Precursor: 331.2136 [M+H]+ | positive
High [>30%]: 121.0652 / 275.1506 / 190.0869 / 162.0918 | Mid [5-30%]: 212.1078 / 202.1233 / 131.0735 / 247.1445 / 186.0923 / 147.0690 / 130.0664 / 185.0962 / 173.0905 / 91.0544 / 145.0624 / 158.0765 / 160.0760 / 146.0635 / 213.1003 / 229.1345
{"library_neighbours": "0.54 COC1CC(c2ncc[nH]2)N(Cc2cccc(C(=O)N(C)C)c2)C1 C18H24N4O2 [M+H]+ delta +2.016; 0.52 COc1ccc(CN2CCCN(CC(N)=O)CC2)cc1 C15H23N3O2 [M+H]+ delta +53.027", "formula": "C18H26N4O2", "fragments": "275.1506 C14H19N4O2+, 190.0869 C11H12NO2+, 186.0923 C12H12NO+, 162.0918 C10H12NO+, 121.0652 C8H9O+", "smiles": "COc1ccc(CC(C)CNC(=O)c2cn(C(C)(C)C)nn2)cc1", "instrument": "Bruker timsTOF Pro 2", "collision_energy": "20/40/60 eV combined", "ccs": "176.2"}
